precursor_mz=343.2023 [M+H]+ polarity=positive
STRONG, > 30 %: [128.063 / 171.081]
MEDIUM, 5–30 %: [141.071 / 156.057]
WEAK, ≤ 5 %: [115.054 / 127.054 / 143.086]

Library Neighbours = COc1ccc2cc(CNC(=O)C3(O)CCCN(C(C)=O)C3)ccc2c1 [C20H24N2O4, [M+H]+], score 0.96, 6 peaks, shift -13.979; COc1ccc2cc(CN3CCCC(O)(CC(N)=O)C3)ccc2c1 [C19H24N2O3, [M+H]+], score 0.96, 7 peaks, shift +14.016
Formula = C20H26N2O3
Fragments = 171.081 C12H11O+; 156.057 C11H8O+; 128.063 C10H8+
Name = 1-[(6-methoxynaphthalen-2-yl)methyl]-1-methyl-3-[1-(oxolan-2-yl)ethyl]urea
Smiles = COc1ccc2cc(CN(C)C(=O)NC(C)C3CCCO3)ccc2c1
Instrument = Bruker timsTOF Pro 2
Collision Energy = 60 eV
Ccs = 180.4
